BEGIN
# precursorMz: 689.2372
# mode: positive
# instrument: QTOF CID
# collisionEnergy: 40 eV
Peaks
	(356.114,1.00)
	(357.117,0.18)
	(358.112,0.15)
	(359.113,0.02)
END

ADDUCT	[2M+Na]+
NEUTRAL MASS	333.1244
FORMULA	C17H20ClN3O2
